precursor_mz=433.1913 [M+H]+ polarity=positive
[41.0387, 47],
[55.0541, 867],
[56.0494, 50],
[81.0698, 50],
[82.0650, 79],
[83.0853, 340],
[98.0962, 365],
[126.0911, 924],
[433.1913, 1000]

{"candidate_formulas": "C16H31F3N4O2S2 (-0.1 ppm), C12H27F6N6O2P (+0.7 ppm), C19H22F2N8O2 (+1.5 ppm), C19H33N2O5PS (-1.7 ppm), C21H28N4O4S (+2.1 ppm); 85 CHNOPSFCl formulas within 5 ppm", "formula": "C21H28N4O4S", "precursor_ion": "C21H29N4O4S+", "smiles": "CC1CCN(S(=O)(=O)c2ccc(-c3nnc(C(=O)N4CCCCCC4)o3)cc2)CC1", "name": "1-(5-{4-[(4-METHYLPIPERIDIN-1-YL)SULFONYL]PHENYL}-1,3,4-OXADIAZOLE-2-CARBONYL)AZEPANE", "instrument": "Orbitrap ID-X, MSn scans merged into one pseudo-MS2", "collision_energy": "NCE 20/40/45/60 merged"}
